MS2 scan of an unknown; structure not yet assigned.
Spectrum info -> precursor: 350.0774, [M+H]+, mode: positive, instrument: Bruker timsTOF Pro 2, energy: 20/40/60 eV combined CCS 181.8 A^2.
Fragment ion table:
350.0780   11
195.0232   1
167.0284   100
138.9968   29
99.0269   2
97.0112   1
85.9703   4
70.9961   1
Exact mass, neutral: 349.0697
What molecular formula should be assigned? C16H13F2N3O2S
What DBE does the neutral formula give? 11
Molecular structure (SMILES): O=C(Nc1nc(C2CC2)cs1)C(=O)N1CCc2c(F)cc(F)cc21
